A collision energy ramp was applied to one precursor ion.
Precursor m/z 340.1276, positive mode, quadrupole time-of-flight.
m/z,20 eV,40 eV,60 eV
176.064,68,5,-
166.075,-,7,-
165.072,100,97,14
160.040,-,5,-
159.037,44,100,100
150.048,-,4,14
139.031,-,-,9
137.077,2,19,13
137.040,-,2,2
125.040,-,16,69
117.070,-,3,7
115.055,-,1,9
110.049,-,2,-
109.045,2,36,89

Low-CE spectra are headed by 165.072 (C10H10FO+); high-CE spectra are headed by 159.037 (C6H5F2N2O+).
adduct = [M+H]+
formula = C16H16F3N3O2
smiles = O=C(NC1CCCOc2cc(F)ccc21)c1ccn(CC(F)F)n1
